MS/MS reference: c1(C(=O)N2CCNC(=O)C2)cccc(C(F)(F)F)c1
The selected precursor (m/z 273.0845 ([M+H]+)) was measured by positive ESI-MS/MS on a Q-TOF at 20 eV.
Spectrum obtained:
mz,intensity,formula
216.064,100,C10H9F3NO+
173.022,31,C8H4F3O+
245.090,17,C11H12F3N2O+
273.085,15,C12H12F3N2O2+
253.079,8,C12H11F2N2O2+
227.079,2,C11H10F3N2+
Ion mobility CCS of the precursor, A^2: 160.1
